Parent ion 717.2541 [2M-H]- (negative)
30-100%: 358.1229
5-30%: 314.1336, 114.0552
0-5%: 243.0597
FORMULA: C18H21N3O3S
PRECURSOR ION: C36H41N6O6S2-
FRAGMENTS: 358.1229 C18H20N3O3S-, 314.1336 C17H20N3OS-, 243.0597 C13H11N2OS-, 114.0552 C5H8NO2-
SMILES: O=C(O)C1CCCN1C(=O)C1CCN(c2nc3ccccc3s2)CC1
INSTRUMENT: Bruker timsTOF Pro 2
COLLISION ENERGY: 40 eV
CCS: 269.4
